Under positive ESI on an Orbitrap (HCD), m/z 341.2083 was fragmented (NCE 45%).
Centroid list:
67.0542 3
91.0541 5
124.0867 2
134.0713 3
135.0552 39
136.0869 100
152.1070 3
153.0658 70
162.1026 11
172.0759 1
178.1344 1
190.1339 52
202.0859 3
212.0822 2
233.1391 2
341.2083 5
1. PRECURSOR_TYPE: [M+H]+
2. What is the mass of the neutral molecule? 340.2012
3. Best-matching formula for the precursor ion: C18H25N6O+
4. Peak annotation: 190.1339 C11H16N3+, 162.1026 C9H12N3+, 136.0869 C7H10N3+, 134.0713 C7H8N3+
5. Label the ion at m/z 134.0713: C7H8N3+
6. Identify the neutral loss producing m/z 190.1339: C7H9N3O
7. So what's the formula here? C18H24N6O
8. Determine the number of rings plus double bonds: 10
9. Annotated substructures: amide, aniline nitrogen, piperidine, pyrazole, pyrimidine
10. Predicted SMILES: CCc1cc(N2CCC(NC(=O)c3cc4n(n3)CCC4)CC2)ncn1
